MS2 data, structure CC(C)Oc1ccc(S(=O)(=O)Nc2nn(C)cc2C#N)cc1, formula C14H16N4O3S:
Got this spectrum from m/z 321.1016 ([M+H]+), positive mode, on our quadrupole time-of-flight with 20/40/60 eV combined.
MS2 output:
Abundant (over 30%):
213.0779, 279.0560 [C11H11N4O3S+]
Less abundant (5 to 30%):
93.0343 [C6H5O+], 94.0417, 109.0292, 121.0498 [C5H5N4+], 122.0592, 123.0673 [C5H7N4+], 156.9963 [C6H5O3S+], 185.0137 [C5H5N4O2S+], 198.0545
Low abundance (up to 5%):
79.0301 [C4H3N2+], 172.0513, 186.0670, 199.0483, 215.0934, 261.0446 [C11H9N4O2S+], 321.1028 [C14H17N4O3S+]
